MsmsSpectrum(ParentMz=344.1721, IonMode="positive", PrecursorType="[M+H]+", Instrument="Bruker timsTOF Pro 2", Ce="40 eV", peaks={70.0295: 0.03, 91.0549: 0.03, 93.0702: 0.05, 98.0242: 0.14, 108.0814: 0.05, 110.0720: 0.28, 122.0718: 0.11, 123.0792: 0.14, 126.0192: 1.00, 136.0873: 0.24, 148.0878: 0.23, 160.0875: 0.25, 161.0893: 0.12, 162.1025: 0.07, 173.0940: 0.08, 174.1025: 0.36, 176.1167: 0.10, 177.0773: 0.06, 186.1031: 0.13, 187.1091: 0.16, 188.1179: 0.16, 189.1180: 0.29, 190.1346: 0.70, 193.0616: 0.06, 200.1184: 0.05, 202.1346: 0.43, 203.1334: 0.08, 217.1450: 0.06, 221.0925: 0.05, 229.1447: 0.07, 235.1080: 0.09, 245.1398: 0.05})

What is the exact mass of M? 343.1644
Parent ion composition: C17H22N5O3+
List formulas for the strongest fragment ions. 202.1346 C12H16N3+, 190.1346 C11H16N3+, 174.1025 C10H12N3+, 160.0875 C9H10N3+, 148.0878 C8H10N3+, 136.0873 C7H10N3+, 126.0192 C5H4NO3+, 110.0720 C5H8N3+
What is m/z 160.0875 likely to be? C9H10N3+
What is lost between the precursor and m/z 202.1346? C5H6N2O3
Give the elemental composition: C17H21N5O3
DBE: 10
Which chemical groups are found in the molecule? amide, methoxy, pyrrolidine
Structure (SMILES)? COc1cc(C(=O)N2CC(c3nc(C4CC4)n[nH]3)C(C3CC3)C2)on1
What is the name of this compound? 3-cyclopropyl-5-[(3R,4R)-4-cyclopropyl-1-(3-methoxy-1,2-oxazole-5-carbonyl)pyrrolidin-3-yl]-1H-1,2,4-triazole
